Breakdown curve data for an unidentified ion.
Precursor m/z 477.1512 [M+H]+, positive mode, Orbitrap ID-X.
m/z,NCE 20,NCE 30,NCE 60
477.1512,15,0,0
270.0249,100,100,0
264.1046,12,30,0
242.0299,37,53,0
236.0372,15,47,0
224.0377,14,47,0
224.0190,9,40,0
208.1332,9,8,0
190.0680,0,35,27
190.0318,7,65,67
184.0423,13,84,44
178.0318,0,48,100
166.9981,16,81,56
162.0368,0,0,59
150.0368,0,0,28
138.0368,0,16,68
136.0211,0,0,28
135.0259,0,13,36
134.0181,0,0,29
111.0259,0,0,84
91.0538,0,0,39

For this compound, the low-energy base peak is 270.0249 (C11H12NO3S2+) and the high-energy base peak is 178.0318 (C9H8NOS+).
Fragments	270.0249 C11H12NO3S2+; 264.1046 C14H18NO2S+; 242.0299 C10H12NO2S2+; 236.0372 C11H10NO3S+; 224.0377 C10H10NO3S+; 224.0190 C10H10NOS2+; 190.0680 C11H12NS+; 190.0318 C10H8NOS+
Formula	C23H28N2O5S2
Smiles	CCOC(=O)C(CCc1ccccc1)NC1CSC(c2cccs2)CN(CC(=O)O)C1=O
Name	Temocapril
